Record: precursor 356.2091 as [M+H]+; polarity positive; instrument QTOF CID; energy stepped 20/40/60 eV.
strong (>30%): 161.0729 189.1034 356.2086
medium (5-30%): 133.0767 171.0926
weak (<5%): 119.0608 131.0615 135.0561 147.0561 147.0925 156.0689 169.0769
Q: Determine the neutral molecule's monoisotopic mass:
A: 355.2008
Q: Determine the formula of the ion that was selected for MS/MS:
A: C19H26N5O2+
Q: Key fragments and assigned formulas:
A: 189.1034 C11H13N2O+, 161.0729 C9H9N2O+, 133.0767 C8H9N2+
Q: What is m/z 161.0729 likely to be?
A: C9H9N2O+
Q: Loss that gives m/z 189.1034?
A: C8H13N3O
Q: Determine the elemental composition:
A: C19H25N5O2
Q: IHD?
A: 10
Q: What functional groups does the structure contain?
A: amide, alcohol, aniline nitrogen, pyridine, piperidine, pyrazole
Q: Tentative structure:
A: Cc1cnn(C2C(O)CC2NC(=O)c2cccnc2N2CCCCC2)c1
